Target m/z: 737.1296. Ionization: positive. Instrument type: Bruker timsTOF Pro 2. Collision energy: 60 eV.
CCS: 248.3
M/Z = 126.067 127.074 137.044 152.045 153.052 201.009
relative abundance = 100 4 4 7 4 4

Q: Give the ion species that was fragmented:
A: [2M+H]+
Q: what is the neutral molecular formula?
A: C14H16N4O4S2
Q: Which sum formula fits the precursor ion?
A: C28H33N8O8S4+
Q: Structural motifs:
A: sulfone, urea, thiophene
Q: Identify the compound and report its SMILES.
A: Cn1ccnc(NC(=O)NC2CC(C)S(=O)(=O)c3sccc32)c1=O
